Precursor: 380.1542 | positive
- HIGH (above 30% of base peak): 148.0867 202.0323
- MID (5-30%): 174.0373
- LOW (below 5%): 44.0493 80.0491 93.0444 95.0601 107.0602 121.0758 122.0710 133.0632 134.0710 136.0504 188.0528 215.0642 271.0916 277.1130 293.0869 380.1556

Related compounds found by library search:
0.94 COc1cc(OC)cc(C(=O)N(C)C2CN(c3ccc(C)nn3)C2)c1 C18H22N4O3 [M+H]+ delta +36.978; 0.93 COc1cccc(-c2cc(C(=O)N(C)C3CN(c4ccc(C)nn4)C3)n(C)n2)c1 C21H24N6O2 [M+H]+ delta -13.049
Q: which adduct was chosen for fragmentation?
[M+H]+
How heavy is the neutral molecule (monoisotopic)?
379.1467
Anyone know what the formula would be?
C20H21N5OS
Determine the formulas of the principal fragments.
202.0323 C11H8NOS+; 174.0373 C10H8NS+; 148.0867 C8H10N3+
What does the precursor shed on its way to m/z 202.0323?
C9H14N4
rdbe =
13
SMILES:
Cc1ccc(N2CC(N(C)C(=O)c3sc(-c4ccccc4)nc3C)C2)nn1
Instrument:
Orbitrap ID-X
Collision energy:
45% (normalized)
